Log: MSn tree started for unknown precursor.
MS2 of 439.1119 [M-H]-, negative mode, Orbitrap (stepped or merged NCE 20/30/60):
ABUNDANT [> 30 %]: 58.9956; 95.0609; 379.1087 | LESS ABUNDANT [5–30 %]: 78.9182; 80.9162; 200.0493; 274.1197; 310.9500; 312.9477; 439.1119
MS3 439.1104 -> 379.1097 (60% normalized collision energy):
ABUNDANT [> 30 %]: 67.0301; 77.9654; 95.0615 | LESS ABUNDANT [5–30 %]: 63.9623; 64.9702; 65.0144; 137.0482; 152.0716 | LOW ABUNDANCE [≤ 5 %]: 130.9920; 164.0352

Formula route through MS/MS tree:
C18H23N4O5S2- -(C2H4S)-> C16H19N4O5S-
Formula	C18H24N4O5S2
Name	N-(3,5-DIMETHOXYPHENYL)-1-ETHYL-3-(THIOMORPHOLINE-4-SULFONYL)-1H-PYRAZOLE-4-CARBOXAMIDE
Smiles	CCn1cc(C(=O)Nc2cc(OC)cc(OC)c2)c(S(=O)(=O)N2CCSCC2)n1
